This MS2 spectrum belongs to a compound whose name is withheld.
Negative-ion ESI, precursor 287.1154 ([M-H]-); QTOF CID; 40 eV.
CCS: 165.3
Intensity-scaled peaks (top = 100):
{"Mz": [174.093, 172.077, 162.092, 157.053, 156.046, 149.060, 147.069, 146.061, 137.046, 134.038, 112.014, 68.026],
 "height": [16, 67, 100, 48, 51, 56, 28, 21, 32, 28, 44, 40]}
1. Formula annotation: C14H16N4O3
2. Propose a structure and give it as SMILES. COc1cccc(C2CN(C(=O)c3c[nH]nn3)CCO2)c1
3. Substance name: 2-(3-methoxyphenyl)-4-(1H-1,2,3-triazole-4-carbonyl)morpholine
